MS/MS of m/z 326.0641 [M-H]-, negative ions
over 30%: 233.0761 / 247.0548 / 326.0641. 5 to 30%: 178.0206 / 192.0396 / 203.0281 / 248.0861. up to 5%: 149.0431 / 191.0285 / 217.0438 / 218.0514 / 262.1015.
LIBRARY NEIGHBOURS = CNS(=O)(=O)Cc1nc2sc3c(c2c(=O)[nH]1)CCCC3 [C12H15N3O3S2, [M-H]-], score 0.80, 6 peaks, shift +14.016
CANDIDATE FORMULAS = C11H17ClF2N3O2P (-0.4 ppm), C13H17N3O3S2 (+0.7 ppm), C9H17ClF3NO6 (+5.3 ppm), C11H14FN7S2 (-6.8 ppm), C10H18ClF4NO2S (+9.4 ppm); 75 CHNOPSFCl formulas within 10 ppm
FORMULA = C13H17N3O3S2
FRAGMENTS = 233.0761 C12H13N2OS-; 203.0281 C10H7N2OS-; 178.0206 C8H6N2OS-
GROUPS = sulfonamide, thiophene, pyrimidine
SMILES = CNS(=O)(=O)Cc1nc2sc3c(c2c(=O)[nH]1)CCCCC3
INSTRUMENT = Bruker timsTOF Pro 2
COLLISION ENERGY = stepped 20/40/60 eV
CCS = 175.3
